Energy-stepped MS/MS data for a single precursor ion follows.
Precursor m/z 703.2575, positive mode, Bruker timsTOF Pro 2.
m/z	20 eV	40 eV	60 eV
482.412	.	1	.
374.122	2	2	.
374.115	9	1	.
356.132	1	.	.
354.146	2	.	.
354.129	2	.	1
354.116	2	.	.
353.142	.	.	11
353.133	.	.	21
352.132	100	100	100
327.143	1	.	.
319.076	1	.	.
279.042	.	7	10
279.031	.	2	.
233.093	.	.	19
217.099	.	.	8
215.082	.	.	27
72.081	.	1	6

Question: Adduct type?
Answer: [2M+H]+
Question: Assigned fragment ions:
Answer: 352.132 C16H22N3O4S+; 215.082 C12H11N2O2+
Question: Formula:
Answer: C16H21N3O4S
Question: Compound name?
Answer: 6-(diethylsulfamoyl)-2-hydroxy-N,N-dimethylquinoline-4-carboxamide
Question: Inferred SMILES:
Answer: CCN(CC)S(=O)(=O)c1ccc2nc(O)cc(C(=O)N(C)C)c2c1
